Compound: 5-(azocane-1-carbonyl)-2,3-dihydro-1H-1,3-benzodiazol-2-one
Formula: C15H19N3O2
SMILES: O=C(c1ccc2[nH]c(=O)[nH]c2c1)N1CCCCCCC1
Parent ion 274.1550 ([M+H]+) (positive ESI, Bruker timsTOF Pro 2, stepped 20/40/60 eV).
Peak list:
strong (>30%): 274.155 [C15H20N3O2+] 161.035 [C8H5N2O2+] 133.040 [C7H5N2O+] 105.045 [C6H5N2+]
medium (5-30%): 140.107 [C8H14NO+]
weak (<5%): 78.034 [C5H4N+] 112.112 [C7H14N+] 114.128 [C7H16N+] 135.055 [C7H7N2O+]
CCS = 166.6
